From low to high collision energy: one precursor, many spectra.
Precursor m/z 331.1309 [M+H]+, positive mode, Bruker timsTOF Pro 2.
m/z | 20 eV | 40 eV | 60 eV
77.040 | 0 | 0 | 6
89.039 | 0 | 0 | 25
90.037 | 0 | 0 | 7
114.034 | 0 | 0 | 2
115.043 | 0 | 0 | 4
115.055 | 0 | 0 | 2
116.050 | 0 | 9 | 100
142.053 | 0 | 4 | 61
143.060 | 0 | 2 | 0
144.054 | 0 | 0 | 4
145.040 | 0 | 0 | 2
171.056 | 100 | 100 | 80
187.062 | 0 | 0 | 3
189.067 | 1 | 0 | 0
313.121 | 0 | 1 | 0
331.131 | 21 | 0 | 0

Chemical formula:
C18H14N6O
Suggested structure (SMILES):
c1cc(NC(=O)c2ccn(-c3ccccc3)n2)cc(-c2nnc[nH]2)c1
